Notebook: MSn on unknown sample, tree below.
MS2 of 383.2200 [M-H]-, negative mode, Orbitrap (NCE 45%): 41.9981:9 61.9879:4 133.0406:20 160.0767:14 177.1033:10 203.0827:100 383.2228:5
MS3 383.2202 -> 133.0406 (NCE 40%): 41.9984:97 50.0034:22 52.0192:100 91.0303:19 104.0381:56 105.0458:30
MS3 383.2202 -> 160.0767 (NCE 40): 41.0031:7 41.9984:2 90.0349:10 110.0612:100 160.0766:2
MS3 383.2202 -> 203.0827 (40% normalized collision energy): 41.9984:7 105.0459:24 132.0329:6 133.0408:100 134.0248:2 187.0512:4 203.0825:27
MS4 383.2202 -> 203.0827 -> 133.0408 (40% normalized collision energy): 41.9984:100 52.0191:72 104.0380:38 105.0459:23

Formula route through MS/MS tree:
C20H27N6O2- -(C13H22N4O)-> C7H5N2O-
C20H27N6O2- -(C10H17N5O)-> C10H10NO-
C20H27N6O2- -(C9H16N4)-> C11H11N2O2- -(C4H6O)-> C7H5N2O-
FORMULA	C20H28N6O2
SMILES	CC(C)C(=O)Nc1ccc(NC(=O)N2CCN(Cc3nccn3C)CC2)cc1
